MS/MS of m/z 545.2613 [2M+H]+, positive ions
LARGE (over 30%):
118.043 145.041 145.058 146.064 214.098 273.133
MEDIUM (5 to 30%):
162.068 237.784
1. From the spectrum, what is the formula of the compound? C14H16N4O2
2. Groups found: amide, pyrimidine
3. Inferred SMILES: CC(=O)N1CC(C)(NC(=O)c2cc3cccn3cn2)C1
4. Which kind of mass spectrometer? Bruker timsTOF Pro 2
5. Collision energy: 60 eV
6. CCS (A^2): 223.0
